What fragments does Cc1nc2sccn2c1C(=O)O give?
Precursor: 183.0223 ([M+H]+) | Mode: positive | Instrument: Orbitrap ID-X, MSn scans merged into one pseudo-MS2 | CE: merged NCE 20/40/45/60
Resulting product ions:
m/z: 42.0338; Int: 12
m/z: 58.9949; Int: 9
m/z: 68.0493; Int: 7
m/z: 95.0603; Int: 43
m/z: 112.0214; Int: 12
m/z: 137.0167; Int: 18
m/z: 139.0324; Int: 42
m/z: 183.0224; Int: 100
